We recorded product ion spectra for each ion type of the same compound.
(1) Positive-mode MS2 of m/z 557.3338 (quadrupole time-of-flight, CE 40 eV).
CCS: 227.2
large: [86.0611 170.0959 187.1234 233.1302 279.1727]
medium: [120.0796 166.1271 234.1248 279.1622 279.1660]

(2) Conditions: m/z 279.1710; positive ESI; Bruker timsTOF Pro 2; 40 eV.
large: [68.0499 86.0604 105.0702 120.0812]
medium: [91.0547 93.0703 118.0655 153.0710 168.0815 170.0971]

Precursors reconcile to 278.1633 from 557.3338 as [2M+H]+, 278.1637 from 279.1710 as [M+H]+.
Formula: C15H22N2O3
Fragments: from the [2M+H]+ precursor, 233.1302 C13H17N2O2+, 187.1234 C12H15N2+, 170.0959 C12H12N+, 120.0796 C8H10N+, 86.0611 C4H8NO+
Smiles: CCOCc1ccccc1CNC(=O)C1CC(O)CN1
